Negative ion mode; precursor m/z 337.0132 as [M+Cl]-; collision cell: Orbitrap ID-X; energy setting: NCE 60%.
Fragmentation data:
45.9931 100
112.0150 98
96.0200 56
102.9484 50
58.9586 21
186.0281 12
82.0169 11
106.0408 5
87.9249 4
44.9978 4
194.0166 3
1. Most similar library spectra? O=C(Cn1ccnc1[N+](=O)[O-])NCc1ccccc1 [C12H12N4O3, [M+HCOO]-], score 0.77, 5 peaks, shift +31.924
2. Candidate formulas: C8H7F5N4O3 (-0.1 ppm), C11H6F4N4O2 (+3.7 ppm), C7H11F5O7 (+4.3 ppm), C13H12F2O4S (+4.5 ppm), C12H15Cl2F3O (-4.7 ppm); 36 CHNOPSFCl formulas within 5 ppm
3. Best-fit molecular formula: C8H7F5N4O3
4. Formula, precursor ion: C8H7ClF5N4O3-
5. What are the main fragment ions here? 112.0150 C3H2N3O2-, 96.0200 C3H2N3O-, 45.9931 NO2-
6. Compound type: Organic nitro compounds
7. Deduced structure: O=C(Cn1ccnc1[N+](=O)[O-])NCC(F)(F)C(F)(F)F
8. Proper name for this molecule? EF-5
